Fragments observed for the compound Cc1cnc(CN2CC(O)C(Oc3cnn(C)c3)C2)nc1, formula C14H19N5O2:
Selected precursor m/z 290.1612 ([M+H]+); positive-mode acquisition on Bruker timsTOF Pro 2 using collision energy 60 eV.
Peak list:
68.0498:53 79.0291:49 80.0496:462 82.0652:311 95.0607:145 107.0610:965 108.0688:999 122.0719:40 132.0682:38 132.0807:32 136.0878:393 145.0772:32 147.0927:43 159.0910:41 174.1033:91 176.1188:105
